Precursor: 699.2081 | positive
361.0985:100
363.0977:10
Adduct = [2M+Na]+
Formula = C19H18N2O2S
Precursor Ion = C38H36N4NaO4S2+
Instrument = Bruker timsTOF Pro 2
Collision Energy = 40 eV
Ccs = 257.7
